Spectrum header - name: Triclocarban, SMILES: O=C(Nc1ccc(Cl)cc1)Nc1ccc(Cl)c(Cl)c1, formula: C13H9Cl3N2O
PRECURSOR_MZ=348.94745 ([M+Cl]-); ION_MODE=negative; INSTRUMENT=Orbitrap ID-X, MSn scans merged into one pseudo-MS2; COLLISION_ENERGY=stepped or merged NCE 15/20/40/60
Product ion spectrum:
m/z | 312.96927 | 159.97232 | 126.01161
rel. int. | 0.92 | 1.00 | 0.13
ion | C13H8Cl3N2O- | C6H4Cl2N- | C6H5ClN-
